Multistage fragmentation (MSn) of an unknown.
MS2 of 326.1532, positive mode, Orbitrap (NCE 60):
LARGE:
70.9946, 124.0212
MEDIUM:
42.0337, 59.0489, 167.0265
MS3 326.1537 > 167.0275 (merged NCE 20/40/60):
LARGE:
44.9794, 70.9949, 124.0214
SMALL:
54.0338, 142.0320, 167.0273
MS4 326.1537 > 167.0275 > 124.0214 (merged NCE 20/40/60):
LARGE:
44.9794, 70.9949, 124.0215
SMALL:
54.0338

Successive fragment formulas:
C15H24N3O3S+ -(C8H17NO2)-> C7H7N2OS+ -(CHNO)-> C6H6NS+
1. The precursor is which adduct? [M+H]+
2. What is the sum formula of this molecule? C15H23N3O3S
3. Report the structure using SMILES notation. C1CN(C(=O)NCc2csc(C(C)OC)n2)CCC12CCO2
4. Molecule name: N-{[2-(1-methoxyethyl)-1,3-thiazol-4-yl]methyl}-1-oxa-7-azaspiro[3.5]nonane-7-carboxamide
